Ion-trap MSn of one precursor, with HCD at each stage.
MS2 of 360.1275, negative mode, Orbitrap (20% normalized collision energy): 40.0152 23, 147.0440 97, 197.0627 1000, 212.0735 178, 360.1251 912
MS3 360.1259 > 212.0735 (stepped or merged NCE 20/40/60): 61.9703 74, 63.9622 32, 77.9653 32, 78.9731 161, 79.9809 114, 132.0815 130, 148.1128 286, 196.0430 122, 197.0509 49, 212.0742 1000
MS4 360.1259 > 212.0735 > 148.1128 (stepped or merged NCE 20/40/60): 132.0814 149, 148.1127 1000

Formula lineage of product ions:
C19H22NO4S- -(C9H8O2)-> C10H14NO2S-
{"adduct": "[M-H]-", "formula": "C19H23NO4S", "smiles": "CC(C)(C)c1ccc(S(=O)(=O)NC(Cc2ccccc2)C(=O)O)cc1"}
